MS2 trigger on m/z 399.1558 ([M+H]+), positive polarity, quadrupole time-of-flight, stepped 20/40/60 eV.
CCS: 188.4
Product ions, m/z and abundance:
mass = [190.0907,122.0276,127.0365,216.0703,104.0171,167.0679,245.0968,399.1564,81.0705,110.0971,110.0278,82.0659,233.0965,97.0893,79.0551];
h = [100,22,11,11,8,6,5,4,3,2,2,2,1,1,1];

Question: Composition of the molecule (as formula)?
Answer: C19H24F2N2O3S
Question: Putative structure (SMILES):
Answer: O=C(NCC1CC1c1c(F)cccc1F)N1CCC2(CCC2)S(=O)(=O)CC1
